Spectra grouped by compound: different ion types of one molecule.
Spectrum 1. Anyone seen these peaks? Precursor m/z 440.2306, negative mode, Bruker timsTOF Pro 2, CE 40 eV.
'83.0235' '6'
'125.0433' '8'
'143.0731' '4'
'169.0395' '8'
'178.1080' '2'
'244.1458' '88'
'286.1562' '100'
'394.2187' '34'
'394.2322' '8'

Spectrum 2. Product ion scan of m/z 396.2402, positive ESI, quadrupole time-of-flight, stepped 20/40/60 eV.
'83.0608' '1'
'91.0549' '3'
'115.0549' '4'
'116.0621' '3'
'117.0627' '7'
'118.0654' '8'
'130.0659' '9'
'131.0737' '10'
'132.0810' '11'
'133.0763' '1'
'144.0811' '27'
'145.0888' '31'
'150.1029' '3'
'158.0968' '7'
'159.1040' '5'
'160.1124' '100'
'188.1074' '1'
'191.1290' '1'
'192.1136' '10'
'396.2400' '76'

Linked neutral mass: 395.2324 from 440.2306 as [M+HCOO]-, 395.2329 from 396.2402 as [M+H]+
{"formula": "C22H29N5O2", "fragments": "from the [M+HCOO]- precursor, 286.1562 C16H20N3O2-; 244.1458 C14H18N3O-", "smiles": "c1cn(C)c(C2CN(C(=O)C3(c4ccc(N(C)C)cc4)CC3)CC2NC(C)=O)n1"}
